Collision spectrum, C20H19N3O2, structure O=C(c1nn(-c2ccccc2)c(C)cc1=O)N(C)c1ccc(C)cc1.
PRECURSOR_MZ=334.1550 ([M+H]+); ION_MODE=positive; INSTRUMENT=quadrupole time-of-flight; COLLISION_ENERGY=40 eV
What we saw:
S (>30%): 185.0715 [C11H9N2O+] | M (5-30%): 130.0659 [C9H8N+], 142.0533 [C9H6N2+] | W (<5%): 116.0502 [C8H6N+], 157.0764 [C10H9N2+], 213.0673 [C12H9N2O2+]
Collision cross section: 171.1
